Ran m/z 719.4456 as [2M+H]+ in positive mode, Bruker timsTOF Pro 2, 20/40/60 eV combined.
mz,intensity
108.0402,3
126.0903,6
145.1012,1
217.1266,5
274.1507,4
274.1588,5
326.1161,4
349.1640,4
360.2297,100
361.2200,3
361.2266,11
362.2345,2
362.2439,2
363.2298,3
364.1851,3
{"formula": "C20H29N3O3", "groups": "amide, pyridine, piperidine", "smiles": "C1(NC(=O)CC2CCN(C(=O)CCc3ccc(=O)[nH]c3)CC2)CCCC1", "name": "N-cyclopentyl-2-{1-[3-(6-oxo-1,6-dihydropyridin-3-yl)propanoyl]piperidin-4-yl}acetamide"}
